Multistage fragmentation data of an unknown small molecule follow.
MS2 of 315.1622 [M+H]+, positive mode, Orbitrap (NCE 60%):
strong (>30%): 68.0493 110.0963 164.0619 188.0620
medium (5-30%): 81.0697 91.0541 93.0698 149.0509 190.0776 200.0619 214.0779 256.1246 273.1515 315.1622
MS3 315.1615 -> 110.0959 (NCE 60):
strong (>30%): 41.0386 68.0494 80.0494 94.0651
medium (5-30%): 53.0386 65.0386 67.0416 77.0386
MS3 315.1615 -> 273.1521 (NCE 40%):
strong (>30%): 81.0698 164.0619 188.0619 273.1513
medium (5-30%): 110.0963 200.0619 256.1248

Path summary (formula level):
C17H20FN4O+ -(C10H8FN3O)-> C7H12N+
C17H20FN4O+ -(C2H2O)-> C15H18FN4+
Which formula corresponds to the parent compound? C17H19FN4O. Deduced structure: C1C2C(CC(C)N2c2ncnc3cc(F)ccc23)CN1C(C)=O.
